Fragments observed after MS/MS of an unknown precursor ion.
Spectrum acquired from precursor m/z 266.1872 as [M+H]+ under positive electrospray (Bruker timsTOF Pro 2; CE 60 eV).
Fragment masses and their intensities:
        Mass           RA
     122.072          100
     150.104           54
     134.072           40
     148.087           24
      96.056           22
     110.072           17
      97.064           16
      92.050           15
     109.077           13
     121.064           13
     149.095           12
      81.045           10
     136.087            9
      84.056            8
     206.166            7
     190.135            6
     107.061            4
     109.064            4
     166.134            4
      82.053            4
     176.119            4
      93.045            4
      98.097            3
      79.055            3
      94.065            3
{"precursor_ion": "C14H24N3O2+", "fragments": "150.104 C8H12N3+; 148.087 C8H10N3+; 134.072 C7H8N3+; 122.072 C6H8N3+; 96.056 C4H6N3+", "formula": "C14H23N3O2", "rdbe": "5", "smiles": "COC(=O)C1CCc2nnc(CC(C)(C)C)n2CC1"}
